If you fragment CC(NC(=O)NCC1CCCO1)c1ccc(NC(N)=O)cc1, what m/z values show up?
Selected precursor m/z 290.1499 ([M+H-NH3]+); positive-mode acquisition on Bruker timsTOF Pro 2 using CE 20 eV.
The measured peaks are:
[136.0395,50] C7H6NO2+, [138.0915,55] C8H12NO+, [153.0656,14] C7H9N2O2+, [155.1186,3] C8H15N2O+, [272.1400,100] C15H18N3O2+, [290.1509,18] C15H20N3O3+
